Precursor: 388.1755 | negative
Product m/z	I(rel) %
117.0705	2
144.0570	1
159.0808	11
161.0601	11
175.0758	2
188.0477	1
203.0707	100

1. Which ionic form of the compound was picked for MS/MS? [M-H]-
2. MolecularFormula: C21H27NO6
3. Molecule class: Organic acids and derivatives > Carboxylic acids and derivatives
4. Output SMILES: c12oc(=O)c(C)c(C)c1ccc(OC(C)C(=O)NC(CC(C)C)C(=O)O)c2C
5. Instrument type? Orbitrap ID-X
6. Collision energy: 60% (normalized)
